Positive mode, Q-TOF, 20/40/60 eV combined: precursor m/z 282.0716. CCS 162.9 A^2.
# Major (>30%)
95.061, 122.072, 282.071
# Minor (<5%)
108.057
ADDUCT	[M+H]+
FORMULA	C12H12FN3O2S
SMILES	CCc1ncc(NS(=O)(=O)c2cccc(F)c2)cn1
NAME	N-(2-ethylpyrimidin-5-yl)-3-fluorobenzene-1-sulfonamide
